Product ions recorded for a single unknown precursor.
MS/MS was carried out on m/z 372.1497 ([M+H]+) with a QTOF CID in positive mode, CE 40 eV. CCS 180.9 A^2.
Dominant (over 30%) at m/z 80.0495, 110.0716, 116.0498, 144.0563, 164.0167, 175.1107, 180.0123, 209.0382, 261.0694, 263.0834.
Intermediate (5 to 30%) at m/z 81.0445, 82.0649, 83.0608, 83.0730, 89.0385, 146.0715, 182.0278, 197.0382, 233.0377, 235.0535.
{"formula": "C18H21N5O2S", "smiles": "Cc1cccc(S(=O)(=O)N2CCC(n3ncc4c3CNC4)CC2)c1C#N"}
